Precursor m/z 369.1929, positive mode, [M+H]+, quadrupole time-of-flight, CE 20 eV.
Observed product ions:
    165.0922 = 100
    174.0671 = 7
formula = C20H24N4O3
fragments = 174.0671 C9H8N3O+; 165.0922 C10H13O2+
smiles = COc1cc(C)c(CN(C)Cc2c(O)nnn2-c2ccccc2)cc1OC
